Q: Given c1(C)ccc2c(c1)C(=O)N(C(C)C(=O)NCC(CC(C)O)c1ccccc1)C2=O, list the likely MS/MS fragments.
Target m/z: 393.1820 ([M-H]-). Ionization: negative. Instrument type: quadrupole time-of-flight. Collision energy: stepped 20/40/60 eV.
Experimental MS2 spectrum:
393.1826	0.59 <C23H25N2O4->,
231.0778	0.80 <C12H11N2O3->,
213.0710	0.02,
213.0656	0.03 <C12H9N2O2->,
188.0714	0.14 <C11H10NO2->,
187.0877	0.73 <C11H11N2O->,
173.0480	0.30 <C10H7NO2->,
160.0406	1.00 <C9H6NO2->
